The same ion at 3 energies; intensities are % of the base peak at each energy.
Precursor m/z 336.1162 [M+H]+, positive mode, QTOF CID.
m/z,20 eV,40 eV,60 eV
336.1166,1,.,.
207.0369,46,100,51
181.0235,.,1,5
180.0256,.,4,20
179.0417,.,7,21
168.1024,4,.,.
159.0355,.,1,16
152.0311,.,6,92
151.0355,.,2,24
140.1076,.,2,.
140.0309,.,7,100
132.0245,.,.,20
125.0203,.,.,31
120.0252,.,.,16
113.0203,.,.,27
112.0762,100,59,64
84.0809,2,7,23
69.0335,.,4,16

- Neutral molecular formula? C16H15F2N3O3
- Best-matching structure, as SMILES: O=C(OCCN1CCCC1=O)c1cnn(-c2ccc(F)cc2F)c1
